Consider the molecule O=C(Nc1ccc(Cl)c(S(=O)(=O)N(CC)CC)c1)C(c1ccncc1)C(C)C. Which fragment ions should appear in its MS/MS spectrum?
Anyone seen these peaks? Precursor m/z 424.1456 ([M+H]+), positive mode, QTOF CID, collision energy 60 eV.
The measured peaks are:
mz,intensity,formula
120.0447,100,C7H6NO+
120.0811,30,C8H10N+
134.0967,11,C9H12N+
92.0499,10,C6H6N+
93.0575,9,C6H7N+
162.0916,8,C10H12NO+
136.1106,6,C9H14N+
288.1029,6,
94.0650,5,C6H8N+
72.0810,5,C4H10N+
246.0552,4,
119.0728,3,C8H9N+
126.0107,3,C6H5ClN+
118.0655,3,C8H8N+
